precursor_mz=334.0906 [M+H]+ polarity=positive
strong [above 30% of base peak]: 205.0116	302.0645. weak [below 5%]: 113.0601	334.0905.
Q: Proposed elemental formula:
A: C14H14F3NO5
Q: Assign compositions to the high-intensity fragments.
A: 302.0645 C13H11F3NO4+, 205.0116 C8H4F3O3+
Q: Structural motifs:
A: ester; amide; phenol; methoxy; benzene ring; trifluoromethyl
Q: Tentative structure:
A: COC(=O)C1(CNC(=O)c2cccc(O)c2OC(F)(F)F)CC1
Q: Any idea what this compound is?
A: methyl 1-({[3-hydroxy-2-(trifluoromethoxy)phenyl]formamido}methyl)cyclopropane-1-carboxylate
Q: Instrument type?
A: Bruker timsTOF Pro 2
Q: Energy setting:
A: 20 eV
Q: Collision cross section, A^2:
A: 165.4
